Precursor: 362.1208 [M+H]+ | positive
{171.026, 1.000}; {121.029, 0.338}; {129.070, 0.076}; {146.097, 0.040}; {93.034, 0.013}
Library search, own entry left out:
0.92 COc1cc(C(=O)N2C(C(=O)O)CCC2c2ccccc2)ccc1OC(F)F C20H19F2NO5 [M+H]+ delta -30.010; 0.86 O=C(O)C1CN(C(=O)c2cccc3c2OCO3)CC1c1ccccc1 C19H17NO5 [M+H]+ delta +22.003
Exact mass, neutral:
361.1126
Formula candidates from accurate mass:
C20H13F2N5 (-1.0 ppm), C19H17F2NO4 (+2.7 ppm), C13H26Cl2FN3OS (-6.2 ppm), C9H21F2N7O2S2 (-8.6 ppm); 94 CHNOPSFCl formulas within 10 ppm
Formula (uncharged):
C19H17F2NO4
Exercise: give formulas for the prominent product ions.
171.026 C8H5F2O2+, 146.097 C10H12N+, 129.070 C10H9+, 121.029 C7H5O2+
Structure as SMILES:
O=C(O)C1CCC(c2ccccc2)N1C(=O)c1ccc(OC(F)F)cc1
Which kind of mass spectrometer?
Bruker timsTOF Pro 2
Energy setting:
40 eV
Collision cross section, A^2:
176.4
